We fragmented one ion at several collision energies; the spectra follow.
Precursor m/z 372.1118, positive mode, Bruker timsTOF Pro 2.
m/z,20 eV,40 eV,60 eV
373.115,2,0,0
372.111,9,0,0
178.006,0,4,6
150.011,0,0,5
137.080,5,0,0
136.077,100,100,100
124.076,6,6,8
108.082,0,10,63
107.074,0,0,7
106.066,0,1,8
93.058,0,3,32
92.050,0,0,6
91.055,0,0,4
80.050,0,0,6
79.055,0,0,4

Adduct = [M+H]+
Fragments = 136.077 C8H10NO+, 108.082 C7H10N+, 93.058 C6H7N+
Formula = C19H18ClN3O3
Smiles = Cc1cc(C)c(CNC(=O)c2c(-c3ccccc3Cl)noc2C)c(=O)[nH]1
Name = 3-(2-chlorophenyl)-N-[(4,6-dimethyl-2-oxo-1,2-dihydropyridin-3-yl)methyl]-5-methyl-1,2-oxazole-4-carboxamide
